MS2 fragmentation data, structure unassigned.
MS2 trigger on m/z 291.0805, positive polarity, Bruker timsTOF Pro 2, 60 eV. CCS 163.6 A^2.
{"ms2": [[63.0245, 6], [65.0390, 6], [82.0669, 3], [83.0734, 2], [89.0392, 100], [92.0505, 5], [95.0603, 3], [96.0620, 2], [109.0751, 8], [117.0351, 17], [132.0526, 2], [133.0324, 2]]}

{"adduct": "[M+H]+", "formula": "C14H14N2O3S", "groups": "nitrile, sulfonamide, benzene ring, furan", "smiles": "CC1(C)CC1(C#N)NS(=O)(=O)c1cccc2ccoc12", "name": "N-(1-cyano-2,2-dimethylcyclopropyl)-1-benzofuran-7-sulfonamide"}
